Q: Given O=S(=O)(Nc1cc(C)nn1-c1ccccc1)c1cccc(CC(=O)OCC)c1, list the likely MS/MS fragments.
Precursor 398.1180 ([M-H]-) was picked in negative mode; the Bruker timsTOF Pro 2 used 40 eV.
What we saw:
90.047	6	C7H6-
154.010	100
162.069	3
163.076	33	C10H11O2-
171.080	13
172.088	22	C10H10N3-
179.071	4
202.087	2
227.038	46	C10H11O4S-
227.083	11
261.127	5
262.135	5
325.089	11
326.096	23	C17H16N3O2S-
334.157	3
398.118	82	C20H20N3O4S-
Ion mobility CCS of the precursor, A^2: 190.3
